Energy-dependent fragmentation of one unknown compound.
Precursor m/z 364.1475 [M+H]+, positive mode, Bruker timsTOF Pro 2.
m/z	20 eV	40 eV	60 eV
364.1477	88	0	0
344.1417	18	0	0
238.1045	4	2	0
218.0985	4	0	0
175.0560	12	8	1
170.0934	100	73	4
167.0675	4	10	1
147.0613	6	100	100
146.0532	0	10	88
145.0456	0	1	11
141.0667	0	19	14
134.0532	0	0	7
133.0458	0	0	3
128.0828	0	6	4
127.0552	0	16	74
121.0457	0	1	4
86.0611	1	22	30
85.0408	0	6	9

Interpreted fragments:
344.1417 C18H19FN3O3+, 127.0552 C7H8FO+, 86.0611 C4H8NO+
Empirical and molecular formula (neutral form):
C18H19F2N3O3
So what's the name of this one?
2-(5-methyl-1,3,4-oxadiazol-2-yl)-4-[(1r,3r)-3-fluoro-3-(3-fluorophenyl)cyclobutanecarbonyl]morpholine
Enter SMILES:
Cc1nnc(C2CN(C(=O)C3CC(F)(c4cccc(F)c4)C3)CCO2)o1
